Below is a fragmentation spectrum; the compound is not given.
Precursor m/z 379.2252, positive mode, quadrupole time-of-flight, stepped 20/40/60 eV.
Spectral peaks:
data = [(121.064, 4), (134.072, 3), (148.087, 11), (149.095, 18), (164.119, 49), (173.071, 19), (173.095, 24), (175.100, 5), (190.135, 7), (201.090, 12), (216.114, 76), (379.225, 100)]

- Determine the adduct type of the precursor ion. [M+H]+
- Elemental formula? C21H26N6O
- Number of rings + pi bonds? 12
- Any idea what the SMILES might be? COc1ccc2nc(N3CCN(c4nccc(C(C)C)n4)CC3)c(C)nc2c1
